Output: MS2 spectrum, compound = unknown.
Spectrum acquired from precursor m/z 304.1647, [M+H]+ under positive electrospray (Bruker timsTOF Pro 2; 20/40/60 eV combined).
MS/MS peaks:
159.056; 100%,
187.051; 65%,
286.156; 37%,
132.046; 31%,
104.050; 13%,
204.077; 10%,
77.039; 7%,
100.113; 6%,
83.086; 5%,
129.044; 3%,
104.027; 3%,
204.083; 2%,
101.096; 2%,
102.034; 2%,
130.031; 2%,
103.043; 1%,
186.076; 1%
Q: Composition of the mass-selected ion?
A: C16H22N3O3+
Q: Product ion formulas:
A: 286.156 C16H20N3O2+, 187.051 C10H7N2O2+, 159.056 C9H7N2O+
Q: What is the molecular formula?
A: C16H21N3O3
Q: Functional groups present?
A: amide; alcohol; benzene ring
Q: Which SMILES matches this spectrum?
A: CC(C)(O)C(C)(C)NC(=O)Cn1ncc2ccccc2c1=O
